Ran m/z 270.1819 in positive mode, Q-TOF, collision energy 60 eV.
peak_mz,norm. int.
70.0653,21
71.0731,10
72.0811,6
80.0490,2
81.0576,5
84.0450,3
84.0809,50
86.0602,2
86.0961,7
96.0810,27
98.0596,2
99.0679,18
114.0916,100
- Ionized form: [M+H]+
- Which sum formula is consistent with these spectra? C13H23N3O3
- Inferred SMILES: CC1CN(CC(=O)NC2CCCCNC2=O)CCO1
